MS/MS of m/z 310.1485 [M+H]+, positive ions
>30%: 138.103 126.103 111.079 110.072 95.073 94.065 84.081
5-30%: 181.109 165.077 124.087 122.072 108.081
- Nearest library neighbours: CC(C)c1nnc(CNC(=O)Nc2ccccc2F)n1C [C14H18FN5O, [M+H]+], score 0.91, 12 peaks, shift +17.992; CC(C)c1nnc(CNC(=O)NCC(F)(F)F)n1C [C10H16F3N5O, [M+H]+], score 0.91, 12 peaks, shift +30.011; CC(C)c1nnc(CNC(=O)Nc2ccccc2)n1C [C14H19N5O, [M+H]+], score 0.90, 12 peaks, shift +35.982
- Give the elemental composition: C14H17F2N5O
- What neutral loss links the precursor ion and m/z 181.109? C6H5F2N
- Identify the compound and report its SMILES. c1(C(C)C)nnc(CNC(=O)Nc2cc(F)cc(F)c2)n1C
- Identity: 1-(3,5-difluorophenyl)-3-{[4-methyl-5-(propan-2-yl)-4H-1,2,4-triazol-3-yl]methyl}urea
- Which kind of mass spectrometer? Bruker timsTOF Pro 2
- Which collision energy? 60 eV
- Collision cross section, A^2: 175.5
